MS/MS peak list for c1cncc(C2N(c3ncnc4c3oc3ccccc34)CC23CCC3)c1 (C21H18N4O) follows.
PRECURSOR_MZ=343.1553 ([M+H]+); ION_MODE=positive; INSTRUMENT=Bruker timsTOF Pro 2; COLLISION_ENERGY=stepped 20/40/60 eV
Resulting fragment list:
343.156:395
224.082:27
198.067:1000
186.067:120
171.056:135
169.040:59
158.097:90
146.097:162
144.045:52
130.066:88
118.066:37
117.057:31
116.050:35
CCS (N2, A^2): 182.5
